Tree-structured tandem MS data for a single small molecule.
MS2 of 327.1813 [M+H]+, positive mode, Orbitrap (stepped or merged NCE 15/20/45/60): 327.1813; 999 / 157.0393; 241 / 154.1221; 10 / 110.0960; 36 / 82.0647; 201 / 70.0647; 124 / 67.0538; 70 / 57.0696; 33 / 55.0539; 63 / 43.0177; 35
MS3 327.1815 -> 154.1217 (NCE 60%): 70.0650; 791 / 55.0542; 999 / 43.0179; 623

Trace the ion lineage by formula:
C18H23N4O2+ -(C9H7N3O)-> C9H16NO+
Question: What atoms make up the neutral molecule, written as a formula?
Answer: C18H22N4O2
Question: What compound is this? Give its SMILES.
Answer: O=C(NC1CCN(C2CCOCC2)C1)c1ccc2nccnc2c1
